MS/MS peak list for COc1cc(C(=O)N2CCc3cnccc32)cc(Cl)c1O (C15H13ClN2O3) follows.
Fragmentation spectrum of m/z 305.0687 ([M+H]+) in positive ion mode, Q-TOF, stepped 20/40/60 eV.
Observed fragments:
(305.0691,100)  (185.0009,71)  (157.0058,13)  (141.9823,7)  (129.0110,8)  (121.0767,39)  (113.9872,3)  (99.0001,2)  (94.0422,3)  (85.9925,4)  (79.0188,2)
CCS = 173.3
